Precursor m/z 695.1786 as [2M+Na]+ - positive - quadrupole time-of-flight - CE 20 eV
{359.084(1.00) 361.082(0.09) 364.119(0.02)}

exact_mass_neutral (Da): 336.0944
Predicted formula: C16H17FN2O3S
